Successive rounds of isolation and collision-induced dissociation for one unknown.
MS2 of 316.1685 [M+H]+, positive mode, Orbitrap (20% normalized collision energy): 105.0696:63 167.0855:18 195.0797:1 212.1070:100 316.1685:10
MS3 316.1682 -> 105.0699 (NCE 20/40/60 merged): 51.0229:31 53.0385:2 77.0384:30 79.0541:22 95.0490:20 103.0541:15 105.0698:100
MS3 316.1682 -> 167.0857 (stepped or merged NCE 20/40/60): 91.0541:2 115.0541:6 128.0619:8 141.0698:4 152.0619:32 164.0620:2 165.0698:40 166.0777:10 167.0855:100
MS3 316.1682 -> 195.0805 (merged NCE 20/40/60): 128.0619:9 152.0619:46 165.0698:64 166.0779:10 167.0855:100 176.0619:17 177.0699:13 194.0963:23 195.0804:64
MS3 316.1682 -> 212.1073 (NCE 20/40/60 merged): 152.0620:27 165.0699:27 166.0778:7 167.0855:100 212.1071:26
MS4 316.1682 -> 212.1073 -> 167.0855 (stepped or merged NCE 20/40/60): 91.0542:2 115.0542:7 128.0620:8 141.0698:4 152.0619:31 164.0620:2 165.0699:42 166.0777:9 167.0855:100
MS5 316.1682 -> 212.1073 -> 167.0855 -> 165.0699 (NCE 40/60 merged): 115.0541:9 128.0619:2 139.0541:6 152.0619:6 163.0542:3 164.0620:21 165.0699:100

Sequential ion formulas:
C22H22NO+ -(C14H13NO)-> C8H9+
C22H22NO+ -(C9H11NO)-> C13H11+
C22H22NO+ -(C8H11N)-> C14H11O+
C22H22NO+ -(C8H8)-> C14H14NO+ -(CH3NO)-> C13H11+ -(H2)-> C13H9+
Formula	C22H21NO
Smiles	CC(NC(=O)Cc1ccc(-c2ccccc2)cc1)c1ccccc1
